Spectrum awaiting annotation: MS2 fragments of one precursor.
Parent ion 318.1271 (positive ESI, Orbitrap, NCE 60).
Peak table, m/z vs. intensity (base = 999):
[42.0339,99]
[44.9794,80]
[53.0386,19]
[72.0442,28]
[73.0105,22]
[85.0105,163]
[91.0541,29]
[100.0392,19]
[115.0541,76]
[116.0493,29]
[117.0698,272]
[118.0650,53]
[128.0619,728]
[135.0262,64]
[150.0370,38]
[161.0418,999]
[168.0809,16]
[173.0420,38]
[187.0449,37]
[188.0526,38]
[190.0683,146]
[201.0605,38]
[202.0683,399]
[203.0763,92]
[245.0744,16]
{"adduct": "[M+H]+", "formula": "C16H19N3O2S", "smiles": "CC(=O)NCC(=O)NCc1sc(-c2ccccc2C)nc1C"}
